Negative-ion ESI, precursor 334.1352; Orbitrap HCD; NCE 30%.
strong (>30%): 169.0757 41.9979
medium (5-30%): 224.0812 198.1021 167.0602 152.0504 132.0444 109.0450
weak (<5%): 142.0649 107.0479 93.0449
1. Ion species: [M-H]-
2. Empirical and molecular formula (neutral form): C20H18FN3O
3. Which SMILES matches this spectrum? C1(c2ccccc2)c2nc[nH]c2CCN1C(=O)Cc1ccccc1F
4. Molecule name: 2-(2-FLUOROPHENYL)-1-{4-PHENYL-1H,4H,5H,6H,7H-IMIDAZO[4,5-C]PYRIDIN-5-YL}ETHAN-1-ONE
